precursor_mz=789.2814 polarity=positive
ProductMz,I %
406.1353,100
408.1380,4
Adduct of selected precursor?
[2M+Na]+
What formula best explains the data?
C21H19F2N3O2
Instrument:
Bruker timsTOF Pro 2
Collision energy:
40 eV
CCS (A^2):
286.8
